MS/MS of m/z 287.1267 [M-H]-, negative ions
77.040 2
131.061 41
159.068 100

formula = C13H16N6O2
fragments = 159.068 C8H7N4-
smiles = CNC(=O)NC(=O)CCn1nnc(-c2ccccc2C)n1
name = 3-methyl-1-{3-[5-(2-methylphenyl)-2H-1,2,3,4-tetrazol-2-yl]propanoyl}urea
instrument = Bruker timsTOF Pro 2
collision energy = 20/40/60 eV combined
ccs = 177.4
